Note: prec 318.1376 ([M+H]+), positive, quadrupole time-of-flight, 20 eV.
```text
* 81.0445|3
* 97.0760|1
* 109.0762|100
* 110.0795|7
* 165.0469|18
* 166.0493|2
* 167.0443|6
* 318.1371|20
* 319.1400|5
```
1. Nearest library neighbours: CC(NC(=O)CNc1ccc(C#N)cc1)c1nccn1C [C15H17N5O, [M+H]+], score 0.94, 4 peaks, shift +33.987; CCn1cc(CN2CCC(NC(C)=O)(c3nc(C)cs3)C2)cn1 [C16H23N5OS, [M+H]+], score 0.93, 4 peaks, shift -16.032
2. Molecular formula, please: C17H20ClN3O
3. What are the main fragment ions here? 165.0469 C10H10Cl+; 109.0762 C6H9N2+; 81.0445 C4H5N2+
4. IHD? 9
5. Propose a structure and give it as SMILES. CCn1ccc(CNC(=O)C2(c3cccc(Cl)c3)CCC2)n1
